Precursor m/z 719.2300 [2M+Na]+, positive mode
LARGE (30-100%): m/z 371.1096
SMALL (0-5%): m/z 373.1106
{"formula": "C17H15F3N4O", "instrument": "Bruker timsTOF Pro 2", "collision_energy": "40 eV", "ccs": "255.1"}
